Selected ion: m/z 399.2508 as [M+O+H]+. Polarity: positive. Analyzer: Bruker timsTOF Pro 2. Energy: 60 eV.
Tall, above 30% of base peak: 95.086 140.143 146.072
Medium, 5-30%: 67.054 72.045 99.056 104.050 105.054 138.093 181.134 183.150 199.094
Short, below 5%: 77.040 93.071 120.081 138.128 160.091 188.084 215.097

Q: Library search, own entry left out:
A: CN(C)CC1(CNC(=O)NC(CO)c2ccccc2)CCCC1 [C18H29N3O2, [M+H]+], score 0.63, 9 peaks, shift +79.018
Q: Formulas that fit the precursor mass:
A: C21H30N6O (+1.3 ppm), C18H31FN6O2 (-1.7 ppm), C18H34N6OS (-7.5 ppm), C20H37ClF2O2 (+9.4 ppm); 37 CHNOPSFCl formulas within 10 ppm
Q: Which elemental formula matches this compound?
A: C21H30N6O
Q: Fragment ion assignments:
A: 146.072 C8H8N3+; 140.143 C9H18N+; 95.086 C7H11+
Q: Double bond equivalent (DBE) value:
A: 10
Q: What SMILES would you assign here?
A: CN(C)CC1(CNC(=O)N2CCn3c(nnc3-c3ccccc3)C2)CCCC1
